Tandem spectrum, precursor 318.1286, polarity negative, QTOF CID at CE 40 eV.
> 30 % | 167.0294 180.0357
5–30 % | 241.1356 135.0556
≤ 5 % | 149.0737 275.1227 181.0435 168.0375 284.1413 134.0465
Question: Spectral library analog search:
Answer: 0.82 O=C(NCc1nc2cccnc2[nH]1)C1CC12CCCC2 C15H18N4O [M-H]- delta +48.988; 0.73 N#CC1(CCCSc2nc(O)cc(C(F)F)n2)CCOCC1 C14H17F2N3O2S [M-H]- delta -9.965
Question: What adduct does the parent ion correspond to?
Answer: [M-H]-
Question: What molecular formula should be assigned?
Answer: C16H21N3O2S
Question: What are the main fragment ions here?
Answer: 180.0357 C8H8N2OS-, 167.0294 C7H7N2OS-, 135.0556 C7H7N2O-
Question: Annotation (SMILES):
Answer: O=C1NC2CCCCC2CC1Sc1nc(O)cc(C2CC2)n1
Question: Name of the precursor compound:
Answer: 3-[(4-cyclopropyl-6-hydroxypyrimidin-2-yl)sulfanyl]-decahydroquinolin-2-one
